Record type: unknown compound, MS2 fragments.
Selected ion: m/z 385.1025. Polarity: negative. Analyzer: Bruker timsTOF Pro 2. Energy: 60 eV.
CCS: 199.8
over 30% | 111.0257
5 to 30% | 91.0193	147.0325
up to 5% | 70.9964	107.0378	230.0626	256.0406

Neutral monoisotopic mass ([M-H]-): 385.1025 + 1.0073 = 386.1098 Da
formula_candidates=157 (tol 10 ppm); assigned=C20H19FN2O3S; error=-0.7 ppm; rdbe=12
Assign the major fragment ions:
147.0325 C8H5NO2-, loss of C12H13FNOS
111.0257 C6H4FO-, loss of C14H14N2O2S
91.0193 C6H3O-, loss of C14H15FN2O2S
Give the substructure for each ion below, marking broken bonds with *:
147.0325 *C(=O)Nc1cc(*)ccc1OC
111.0257 *Oc1cccc(F)c1
91.0193 *Oc1cccc(*)c1
Output: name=N-{5-[(3-fluorophenoxy)methyl]-2-methoxyphenyl}-2-(2-methyl-1,3-thiazol-4-yl)acetamide; formula=C20H19FN2O3S; smiles=c1ccc(OCc2ccc(OC)c(NC(=O)Cc3csc(C)n3)c2)cc1F
